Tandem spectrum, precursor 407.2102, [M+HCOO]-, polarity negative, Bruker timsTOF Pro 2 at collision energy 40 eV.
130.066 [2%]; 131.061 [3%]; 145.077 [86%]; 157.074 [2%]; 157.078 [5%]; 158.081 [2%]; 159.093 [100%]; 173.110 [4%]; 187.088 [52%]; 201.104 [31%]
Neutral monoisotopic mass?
362.2107
Formulas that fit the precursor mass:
C22H26N4O (+3.7 ppm), C20H36Cl2O (-6.4 ppm), C15H23FN10 (+7.9 ppm), C16H31ClN4O3 (+9.7 ppm); 35 CHNOPSFCl formulas within 10 ppm
Neutral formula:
C22H26N4O
Deduced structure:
CCCc1nc2ccccc2n1CC(O)Cn1cnc2cc(C)c(C)cc21
